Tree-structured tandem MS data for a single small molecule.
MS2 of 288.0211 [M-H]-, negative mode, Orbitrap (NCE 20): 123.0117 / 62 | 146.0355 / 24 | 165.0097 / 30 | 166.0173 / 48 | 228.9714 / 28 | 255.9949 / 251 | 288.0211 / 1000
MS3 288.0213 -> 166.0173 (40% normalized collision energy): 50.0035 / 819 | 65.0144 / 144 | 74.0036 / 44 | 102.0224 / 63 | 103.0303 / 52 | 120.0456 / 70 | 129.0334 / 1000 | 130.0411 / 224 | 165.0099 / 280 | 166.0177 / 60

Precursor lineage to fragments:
C10H11ClN3O3S- -(C3H6O3S)-> C7H5ClN3-
{"formula": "C10H12ClN3O3S", "smiles": "COCCS(=O)(=O)Nc1ccc2[nH]ncc2c1Cl"}
